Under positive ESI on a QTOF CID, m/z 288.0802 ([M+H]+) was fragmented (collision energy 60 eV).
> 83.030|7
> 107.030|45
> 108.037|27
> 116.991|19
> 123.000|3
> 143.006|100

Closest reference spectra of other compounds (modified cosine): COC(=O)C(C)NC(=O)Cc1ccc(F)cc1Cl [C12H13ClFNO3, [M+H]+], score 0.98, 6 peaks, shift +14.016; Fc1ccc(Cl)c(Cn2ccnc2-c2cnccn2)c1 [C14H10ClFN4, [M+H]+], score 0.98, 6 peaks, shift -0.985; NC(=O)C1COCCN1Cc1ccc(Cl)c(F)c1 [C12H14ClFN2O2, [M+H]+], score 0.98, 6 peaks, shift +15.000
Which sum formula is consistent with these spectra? C13H15ClFNO3
Please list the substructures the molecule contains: ester; methoxy; tertiary amine; benzene ring; morpholine; aryl fluoride; aryl chloride
Inferred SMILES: C1COC(C(=O)OC)CN1Cc1cccc(Cl)c1F
What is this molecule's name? methyl 4-[(3-chloro-2-fluorophenyl)methyl]morpholine-2-carboxylate
